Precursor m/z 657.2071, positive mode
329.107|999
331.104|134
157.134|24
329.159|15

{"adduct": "[2M+H]+", "formula": "C15H18ClFN2O3", "rdbe": "7", "smiles": "CCC1C(=O)N(CC)CCN1C(=O)c1cc(F)c(O)c(Cl)c1", "instrument": "Bruker timsTOF Pro 2", "collision_energy": "20 eV", "ccs": "236.1"}
